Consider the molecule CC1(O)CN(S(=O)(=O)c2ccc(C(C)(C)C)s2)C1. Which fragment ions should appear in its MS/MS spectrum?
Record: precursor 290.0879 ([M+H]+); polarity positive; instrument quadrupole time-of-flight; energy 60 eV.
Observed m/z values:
77.0391 63
79.0548 29
91.0547 100
93.0705 19
97.0110 24
99.0270 11
103.0548 16
105.0703 16
111.0266 21
112.0339 21
123.0266 10
127.0581 31
